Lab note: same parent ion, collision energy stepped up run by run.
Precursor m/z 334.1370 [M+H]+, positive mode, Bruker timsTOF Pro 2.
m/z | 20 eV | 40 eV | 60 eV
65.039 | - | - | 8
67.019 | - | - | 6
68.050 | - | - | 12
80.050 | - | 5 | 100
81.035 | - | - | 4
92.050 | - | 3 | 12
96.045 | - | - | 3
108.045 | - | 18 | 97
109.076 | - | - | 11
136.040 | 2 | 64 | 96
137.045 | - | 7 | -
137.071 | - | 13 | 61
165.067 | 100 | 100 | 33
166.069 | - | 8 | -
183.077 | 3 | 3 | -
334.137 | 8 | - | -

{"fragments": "165.067 C8H9N2O2+, 137.071 C7H9N2O+, 136.040 C7H6NO2+, 109.076 C6H9N2+, 68.050 C4H6N+", "formula": "C17H17F2N3O2", "smiles": "c1cc(F)c2c(c1F)CCCN2C(=O)c1c(C)c(C)nn(C)c1=O"}
